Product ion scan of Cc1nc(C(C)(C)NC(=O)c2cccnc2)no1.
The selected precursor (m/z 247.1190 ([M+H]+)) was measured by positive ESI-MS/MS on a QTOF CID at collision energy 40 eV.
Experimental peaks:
strong, over 30%: 78.0346 [C5H4N+] 80.0502 [C5H6N+] 106.0295 [C6H4NO+] 122.0609 123.0563 [C6H7N2O+] 146.0609 [C9H8NO+] 148.0640 [C8H8N2O+] 163.0874 [C9H11N2O+]
medium, 5 to 30%: 79.0419 [C5H5N+] 92.0510 96.0450 [C5H6NO+] 104.0505 118.0657 120.0450 120.0695 [C7H8N2+] 128.0504 136.0765
weak, up to 5%: 93.0592 135.0923 [C8H11N2+] 145.0770 [C9H9N2+]
